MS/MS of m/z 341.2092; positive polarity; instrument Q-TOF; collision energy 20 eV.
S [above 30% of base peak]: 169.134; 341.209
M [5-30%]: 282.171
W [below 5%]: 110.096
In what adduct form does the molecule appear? [M+H]+
Which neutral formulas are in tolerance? C18H24N6O (+2.2 ppm), C16H34FO2PS (+5.3 ppm), C22H28O3 (-5.6 ppm), C14H30ClFN4O2 (-6.5 ppm); 33 CHNOPSFCl formulas within 10 ppm
Based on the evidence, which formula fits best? C18H24N6O
Key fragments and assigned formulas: 282.171 C16H20N5+; 169.134 C9H17N2O+
Substructure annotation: amide; tertiary amine; nitrile; pyridine; piperidine; imidazole
Compound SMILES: CNC(=O)CN1CCC(CN(C)c2nc3ccccn3c2C#N)CC1
